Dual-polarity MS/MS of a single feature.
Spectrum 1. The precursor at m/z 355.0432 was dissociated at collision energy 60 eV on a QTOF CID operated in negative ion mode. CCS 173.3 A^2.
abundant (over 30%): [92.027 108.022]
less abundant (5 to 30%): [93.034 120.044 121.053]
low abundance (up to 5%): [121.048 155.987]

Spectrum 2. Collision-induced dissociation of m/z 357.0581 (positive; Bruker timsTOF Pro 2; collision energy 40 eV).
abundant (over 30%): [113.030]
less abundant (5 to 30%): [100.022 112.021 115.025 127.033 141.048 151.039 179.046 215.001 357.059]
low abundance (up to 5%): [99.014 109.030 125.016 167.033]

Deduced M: 356.0505 from 355.0432 as [M-H]-; 356.0508 from 357.0581 as [M+H]+.
Formula: C14H16N2O5S2
Fragments: from the [M-H]- precursor, 155.987 C6H4O3S-; 92.027 C6H4O-
Smiles: Cc1ncsc1CN(C)S(=O)(=O)c1ccc(OCC(=O)O)cc1
Name: 2-(4-{methyl[(4-methyl-1,3-thiazol-5-yl)methyl]sulfamoyl}phenoxy)acetic acid
